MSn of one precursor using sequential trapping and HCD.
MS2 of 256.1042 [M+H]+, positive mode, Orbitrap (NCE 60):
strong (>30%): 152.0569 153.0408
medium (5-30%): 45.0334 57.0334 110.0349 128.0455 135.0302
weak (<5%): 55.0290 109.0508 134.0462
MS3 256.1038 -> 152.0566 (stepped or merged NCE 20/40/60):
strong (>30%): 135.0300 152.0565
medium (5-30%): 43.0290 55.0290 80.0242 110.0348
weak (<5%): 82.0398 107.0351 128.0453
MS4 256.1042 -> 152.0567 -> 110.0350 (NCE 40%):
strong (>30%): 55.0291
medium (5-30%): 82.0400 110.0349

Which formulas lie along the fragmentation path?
C9H14N5O4+ -(C4H8O3)-> C5H6N5O+ -(CH2N2)-> C4H4N3O+
Formula	C9H13N5O4
Class	Purines and purine derivatives
Smiles	Nc1nc(=O)c2ncn(COC(CO)CO)c2[nH]1
Name	Ganciclovir
Reported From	Homo sapiens, Acremonium persicinum
